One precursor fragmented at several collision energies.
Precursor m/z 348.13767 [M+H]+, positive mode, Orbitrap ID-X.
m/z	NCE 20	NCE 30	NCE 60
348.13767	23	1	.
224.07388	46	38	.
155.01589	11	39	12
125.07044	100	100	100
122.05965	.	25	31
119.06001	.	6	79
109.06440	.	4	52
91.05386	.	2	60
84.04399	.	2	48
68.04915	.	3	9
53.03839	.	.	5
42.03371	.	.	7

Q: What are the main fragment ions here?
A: 224.07388 C11H14NO2S+, 155.01589 C7H7O2S+, 125.07044 C6H9N2O+, 122.05965 C7H8NO+, 119.06001 C7H7N2+, 91.05386 C7H7+, 84.04399 C4H6NO+
Q: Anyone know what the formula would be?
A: C17H21N3O3S
Q: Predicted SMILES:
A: Cc1ccc(S(=O)(=O)N2CCC(Oc3cc(C)nc(C)n3)C2)cc1
